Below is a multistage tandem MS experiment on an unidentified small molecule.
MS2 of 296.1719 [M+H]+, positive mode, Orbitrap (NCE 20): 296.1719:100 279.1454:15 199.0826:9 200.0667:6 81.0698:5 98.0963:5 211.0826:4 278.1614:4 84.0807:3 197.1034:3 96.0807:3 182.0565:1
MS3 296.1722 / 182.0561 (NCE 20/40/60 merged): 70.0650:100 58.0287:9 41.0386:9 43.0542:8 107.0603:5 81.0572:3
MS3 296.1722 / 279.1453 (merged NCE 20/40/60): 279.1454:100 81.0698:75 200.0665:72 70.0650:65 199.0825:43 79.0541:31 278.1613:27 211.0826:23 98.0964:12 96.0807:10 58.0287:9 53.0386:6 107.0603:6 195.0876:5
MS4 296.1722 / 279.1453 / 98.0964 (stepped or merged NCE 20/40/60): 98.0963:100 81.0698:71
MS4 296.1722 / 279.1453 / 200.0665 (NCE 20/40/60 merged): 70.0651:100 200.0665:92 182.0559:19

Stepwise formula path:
C13H22N5O3+, minus C6H14N2 gives C7H8N3O3+
C13H22N5O3+, minus H3N gives C13H19N4O3+, minus C7H7N3O3 gives C6H12N+
1. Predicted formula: C13H21N5O3
2. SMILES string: CCCc1[nH]nc(C(=O)N2CC(CN)CC2C)c1[N+](=O)[O-]
3. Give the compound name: 1-[5-methyl-1-(4-nitro-5-propyl-1H-pyrazole-3-carbonyl)pyrrolidin-3-yl]methanamine
